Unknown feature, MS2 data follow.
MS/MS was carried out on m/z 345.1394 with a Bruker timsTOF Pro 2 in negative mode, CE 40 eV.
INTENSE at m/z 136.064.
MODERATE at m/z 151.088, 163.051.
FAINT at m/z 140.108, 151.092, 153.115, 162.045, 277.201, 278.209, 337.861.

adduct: [M-H]-
neutral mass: 346.1463
precursor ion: C17H21N4O2S-
fragments: 163.051 C8H7N2O2-; 151.088 C8H11N2O-; 136.064 C7H8N2O-
formula: C17H22N4O2S
rdbe: 9
groups: methoxy, urea, pyridine, pyrrolidine, thiazole
smiles: CCc1nc(OC)ccc1NC(=O)N1CCC(c2nc(C)cs2)C1
